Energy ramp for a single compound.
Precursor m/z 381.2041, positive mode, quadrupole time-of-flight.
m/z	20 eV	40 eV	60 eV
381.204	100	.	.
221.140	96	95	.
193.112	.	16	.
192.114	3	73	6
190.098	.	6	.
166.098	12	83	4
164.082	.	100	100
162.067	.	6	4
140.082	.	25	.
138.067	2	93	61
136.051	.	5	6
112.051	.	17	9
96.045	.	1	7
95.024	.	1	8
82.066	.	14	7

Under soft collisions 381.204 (C20H25N6O2+) leads; under hard collisions 164.082 (C8H10N3O+) leads.
adduct: [M+H]+
fragments: 221.140 C11H17N4O+; 192.114 C10H14N3O+; 166.098 C8H12N3O+; 164.082 C8H10N3O+; 140.082 C6H10N3O+; 138.067 C6H8N3O+; 82.066 C5H8N+
formula: C20H24N6O2
smiles: CCOc1ccnc(N2CCN(Cc3nc4ccccc4c(=O)n3C)CC2)n1
